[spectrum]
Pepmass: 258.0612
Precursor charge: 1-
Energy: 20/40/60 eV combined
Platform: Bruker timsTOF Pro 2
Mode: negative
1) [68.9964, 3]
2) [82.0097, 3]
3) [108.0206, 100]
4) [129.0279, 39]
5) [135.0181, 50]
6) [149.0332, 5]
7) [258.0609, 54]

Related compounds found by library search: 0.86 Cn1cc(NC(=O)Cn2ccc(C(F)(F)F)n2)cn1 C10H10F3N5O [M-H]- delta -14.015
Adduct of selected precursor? [M-H]-
Suggest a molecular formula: C9H8F3N5O
Write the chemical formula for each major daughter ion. 149.0332 C5H4F3N2-, 135.0181 C4H2F3N2-, 108.0206 C4H2N3O-
Going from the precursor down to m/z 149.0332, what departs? C4H3N3O
Determine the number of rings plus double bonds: 7
Which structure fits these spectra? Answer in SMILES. O=C(Cn1ccc(C(F)(F)F)n1)Nc1cn[nH]c1
